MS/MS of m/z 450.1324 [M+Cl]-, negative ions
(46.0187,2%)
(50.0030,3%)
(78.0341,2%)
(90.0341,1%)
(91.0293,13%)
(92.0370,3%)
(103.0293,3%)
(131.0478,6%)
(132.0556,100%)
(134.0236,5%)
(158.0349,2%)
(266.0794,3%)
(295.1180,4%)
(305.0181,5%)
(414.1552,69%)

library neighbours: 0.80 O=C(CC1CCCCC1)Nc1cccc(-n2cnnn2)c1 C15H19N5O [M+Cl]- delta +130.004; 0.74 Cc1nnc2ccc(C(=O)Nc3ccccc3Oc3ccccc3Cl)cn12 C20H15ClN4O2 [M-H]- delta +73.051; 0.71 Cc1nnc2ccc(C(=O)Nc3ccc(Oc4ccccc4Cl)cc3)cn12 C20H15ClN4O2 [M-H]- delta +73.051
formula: C23H21N5O3
precursor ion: C23H21ClN5O3-
fragments: 414.1552 C23H20N5O3-, 295.1180 C16H15N4O2-, 132.0556 C7H6N3-, 131.0478 C7H5N3-, 103.0293 C6H3N2-
groups: amide, benzene ring, pyridine
name: 3-{[(4-ETHOXYPHENYL)CARBAMOYL]METHYL}-N-PHENYL-[1,2,4]TRIAZOLO[4,3-A]PYRIDINE-6-CARBOXAMIDE
smiles: CCOc1ccc(NC(=O)Cc2nnc3ccc(C(=O)Nc4ccccc4)cn23)cc1
instrument: Orbitrap ID-X
collision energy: stepped or merged NCE 15/20/60
